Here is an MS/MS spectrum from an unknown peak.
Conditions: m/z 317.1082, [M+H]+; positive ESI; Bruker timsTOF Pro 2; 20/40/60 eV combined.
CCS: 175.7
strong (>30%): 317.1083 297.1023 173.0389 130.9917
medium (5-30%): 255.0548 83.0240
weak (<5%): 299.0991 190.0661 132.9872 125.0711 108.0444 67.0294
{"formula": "C12H17FN4O3S", "rdbe": "6", "smiles": "CC(C)n1cc(S(=O)(=O)Nc2cc(C(C)(C)F)on2)cn1", "name": "N-[5-(2-fluoropropan-2-yl)-1,2-oxazol-3-yl]-1-(propan-2-yl)-1H-pyrazole-4-sulfonamide"}
